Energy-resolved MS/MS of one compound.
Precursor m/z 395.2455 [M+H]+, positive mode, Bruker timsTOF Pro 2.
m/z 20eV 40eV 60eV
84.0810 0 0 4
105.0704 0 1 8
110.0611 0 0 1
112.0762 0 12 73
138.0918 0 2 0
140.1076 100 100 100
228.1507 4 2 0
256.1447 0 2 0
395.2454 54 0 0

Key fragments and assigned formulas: 140.1076 C8H14NO+; 112.0762 C6H10NO+
Formula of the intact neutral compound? C23H30N4O2
Give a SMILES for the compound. C1(C(=O)N2CCc3c(ncn3CCc3ccccc3)C2)(N2CCOCC2)CCC1
What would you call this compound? 4-{1-[1-(2-phenylethyl)-1H,4H,5H,6H,7H-imidazo[4,5-c]pyridine-5-carbonyl]cyclobutyl}morpholine
